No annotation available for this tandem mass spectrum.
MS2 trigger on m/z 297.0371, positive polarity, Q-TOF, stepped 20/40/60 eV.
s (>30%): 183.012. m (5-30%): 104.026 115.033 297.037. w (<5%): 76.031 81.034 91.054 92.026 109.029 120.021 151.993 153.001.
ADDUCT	[M+H]+
FORMULA	C12H12N2O3S2
SMILES	Cn1ccsc1=NC(=O)c1ccccc1S(C)(=O)=O
